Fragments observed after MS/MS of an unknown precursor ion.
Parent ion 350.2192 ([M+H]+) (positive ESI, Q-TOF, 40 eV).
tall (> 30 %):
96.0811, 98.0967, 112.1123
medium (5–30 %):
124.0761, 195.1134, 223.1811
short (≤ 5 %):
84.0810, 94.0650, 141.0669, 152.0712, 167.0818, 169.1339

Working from [M+H]+: M = 350.2192 - 1.0073 = 349.2119 Da.
Mass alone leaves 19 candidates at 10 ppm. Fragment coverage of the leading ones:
C17H27N5O3 +1.5 ppm, 100%
C12H28ClN9O +4.0 ppm, 100%
C11H28N9O2P +4.5 ppm, 100%
C15H26F3N5O +8.5 ppm, 99%
Result: C17H27N5O3 (+1.5 ppm, RDBE 7). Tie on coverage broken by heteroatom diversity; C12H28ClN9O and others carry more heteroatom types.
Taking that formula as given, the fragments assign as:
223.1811 C13H23N2O+, loss of C4H5N3O2
169.1339 C9H17N2O+, loss of C8H11N3O2
124.0761 C7H10NO+, loss of C10H18N4O2
112.1123 C7H14N+, loss of C10H14N4O3
98.0967 C6H12N+, loss of C11H16N4O3
96.0811 C6H10N+, loss of C11H18N4O3
94.0650 C6H8N+, loss of C11H20N4O3
Identified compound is methyl 1-{1-[2-(4-methylpiperidin-1-yl)-2-oxoethyl]piperidin-4-yl}-1H-1,2,3-triazole-4-carboxylate; C17H27N5O3; C(=O)(OC)c1cn(C2CCN(CC(=O)N3CCC(C)CC3)CC2)nn1
